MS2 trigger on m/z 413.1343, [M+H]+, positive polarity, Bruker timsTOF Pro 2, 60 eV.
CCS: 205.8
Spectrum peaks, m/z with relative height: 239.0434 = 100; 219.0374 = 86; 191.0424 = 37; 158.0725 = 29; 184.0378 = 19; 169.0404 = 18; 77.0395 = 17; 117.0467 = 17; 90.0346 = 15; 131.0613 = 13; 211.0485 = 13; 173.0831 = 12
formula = C20H15F3N6O
smiles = Cn1cnc(-c2ccc(NC(=O)c3cnn(-c4ccccc4)c3C(F)(F)F)cc2)n1
